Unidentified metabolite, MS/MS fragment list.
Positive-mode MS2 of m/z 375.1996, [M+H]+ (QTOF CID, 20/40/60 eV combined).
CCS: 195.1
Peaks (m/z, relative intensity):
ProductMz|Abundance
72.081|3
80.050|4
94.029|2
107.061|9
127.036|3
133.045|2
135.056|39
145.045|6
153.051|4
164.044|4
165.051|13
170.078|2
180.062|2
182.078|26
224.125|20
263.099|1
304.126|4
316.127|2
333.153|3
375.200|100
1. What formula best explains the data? C20H24F2N4O
2. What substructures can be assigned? amide, tertiary amine, benzene ring, pyrrolidine, pyrimidine, aryl fluoride
3. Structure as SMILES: Cc1ncc(C(=O)NC2CCN(C(C)C)C2c2ccc(F)c(F)c2)c(C)n1
